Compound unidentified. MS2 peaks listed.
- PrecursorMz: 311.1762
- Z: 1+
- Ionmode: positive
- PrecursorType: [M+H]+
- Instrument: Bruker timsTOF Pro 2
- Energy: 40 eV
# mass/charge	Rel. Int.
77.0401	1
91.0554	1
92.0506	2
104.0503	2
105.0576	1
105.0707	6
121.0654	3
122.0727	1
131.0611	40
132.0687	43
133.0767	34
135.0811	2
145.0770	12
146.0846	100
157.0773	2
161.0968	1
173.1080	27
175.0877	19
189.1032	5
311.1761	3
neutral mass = 310.1681
formula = C19H22N2O2
rdbe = 10
smiles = Cc1ccc(OCC(O)Cn2c(C)nc3ccccc32)c(C)c1
